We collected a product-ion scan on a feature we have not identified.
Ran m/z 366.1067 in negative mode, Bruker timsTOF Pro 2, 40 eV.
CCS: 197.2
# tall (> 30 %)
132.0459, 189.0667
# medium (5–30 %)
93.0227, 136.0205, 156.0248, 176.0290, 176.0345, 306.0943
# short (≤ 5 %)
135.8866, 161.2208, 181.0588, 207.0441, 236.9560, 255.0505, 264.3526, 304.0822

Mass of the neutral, [M-H]- basis: 366.1067 + 1.0073 = 367.1140 Da
Formula: C17H16F3N3O3, -1.1 ppm, RDBE 10 (one of 109 candidates at 10 ppm).
Which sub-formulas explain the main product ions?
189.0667 C10H9N2O2-, loss of C7H6F3NO
136.0205 C7H3FNO-, loss of C10H12F2N2O2
132.0459 C8H6NO-, loss of C9H9F3N2O2
Fragments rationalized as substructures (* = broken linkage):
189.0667 *C(=O)Nc1cc(C(=O)NC)ccc1C
Compound: N-[2-methyl-5-(methylcarbamoyl)phenyl]-2-(2,2,2-trifluoroethoxy)pyridine-4-carboxamide. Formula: C17H16F3N3O3. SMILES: CNC(=O)c1ccc(C)c(NC(=O)c2ccnc(OCC(F)(F)F)c2)c1.
A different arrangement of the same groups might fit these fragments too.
